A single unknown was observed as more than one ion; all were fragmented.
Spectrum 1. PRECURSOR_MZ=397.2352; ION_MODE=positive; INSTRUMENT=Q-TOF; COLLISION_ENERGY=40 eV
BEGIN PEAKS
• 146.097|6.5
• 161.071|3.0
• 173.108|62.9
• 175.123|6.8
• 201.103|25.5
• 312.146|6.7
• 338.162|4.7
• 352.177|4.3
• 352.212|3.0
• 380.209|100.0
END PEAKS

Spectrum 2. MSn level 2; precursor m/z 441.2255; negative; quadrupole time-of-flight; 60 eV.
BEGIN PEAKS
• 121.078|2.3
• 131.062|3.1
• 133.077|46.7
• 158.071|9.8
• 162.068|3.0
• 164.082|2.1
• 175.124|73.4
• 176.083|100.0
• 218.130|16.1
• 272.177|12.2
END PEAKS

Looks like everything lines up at 396.2279 from 397.2352 as [M+H]+; 396.2273 from 441.2255 as [M+HCOO]- neutral.
FORMULA	C21H28N6O2
FRAGMENTS	from the [M+H]+ precursor, 380.209 C21H26N5O2+; 312.146 C16H18N5O2+; 201.103 C12H13N2O+; 175.123 C11H15N2+; 173.108 C11H13N2+
SMILES	CC1CCCN(c2cc(C(=O)NCC3CCn4ncc(C(N)=O)c4C3)ccn2)C1
